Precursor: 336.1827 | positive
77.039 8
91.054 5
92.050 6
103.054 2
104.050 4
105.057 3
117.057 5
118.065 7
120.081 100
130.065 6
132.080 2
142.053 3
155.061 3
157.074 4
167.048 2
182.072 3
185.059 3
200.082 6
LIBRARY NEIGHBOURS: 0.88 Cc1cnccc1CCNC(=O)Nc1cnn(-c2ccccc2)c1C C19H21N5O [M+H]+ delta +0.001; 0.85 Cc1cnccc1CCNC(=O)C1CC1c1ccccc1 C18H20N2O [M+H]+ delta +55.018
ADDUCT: [M+H]+
NEUTRAL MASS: 335.1746
FORMULA: C19H21N5O
FRAGMENTS: 200.082 C11H10N3O+; 120.081 C8H10N+; 118.065 C8H8N+; 92.050 C6H6N+; 77.039 C6H5+
SMILES: Cc1cnccc1CCNC(=O)Nc1nn(C)cc1-c1ccccc1
INSTRUMENT: Bruker timsTOF Pro 2
COLLISION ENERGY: 60 eV
CCS: 186.7
